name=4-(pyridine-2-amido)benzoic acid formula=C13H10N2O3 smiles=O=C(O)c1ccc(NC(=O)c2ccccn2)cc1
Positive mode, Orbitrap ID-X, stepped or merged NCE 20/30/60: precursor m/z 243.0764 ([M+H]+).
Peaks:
strong (>30%): 96.0440 120.0442 [C7H6NO+] 124.0391
medium (5-30%): 65.0383 78.0335 [C5H4N+] 92.0491 [C6H6N+] 225.0659 [C13H9N2O2+] 243.0763 [C13H11N2O3+]
weak (<5%): 51.0227 110.0597 [C6H8NO+]
